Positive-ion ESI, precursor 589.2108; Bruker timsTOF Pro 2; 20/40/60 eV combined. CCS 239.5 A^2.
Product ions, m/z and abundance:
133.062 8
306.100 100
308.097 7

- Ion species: [2M+Na]+
- What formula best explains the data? C11H17N5O2S
- double_bond_equivalents: 6
- In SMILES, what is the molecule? CC(C)n1cc(S(=O)(=O)N(C)c2ccn(C)n2)cn1
- Which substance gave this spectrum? N-methyl-N-(1-methyl-1H-pyrazol-3-yl)-1-(propan-2-yl)-1H-pyrazole-4-sulfonamide
